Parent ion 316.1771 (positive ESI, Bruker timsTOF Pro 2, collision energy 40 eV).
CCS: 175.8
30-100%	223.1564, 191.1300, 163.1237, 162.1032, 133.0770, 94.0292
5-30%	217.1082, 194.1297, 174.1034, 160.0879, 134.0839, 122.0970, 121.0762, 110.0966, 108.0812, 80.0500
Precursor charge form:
[M+H]+
What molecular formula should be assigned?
C16H21N5O2
Proposed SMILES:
COCc1n[nH]c(C2CN(C(=O)c3ccc[nH]3)CC2C2CC2)n1
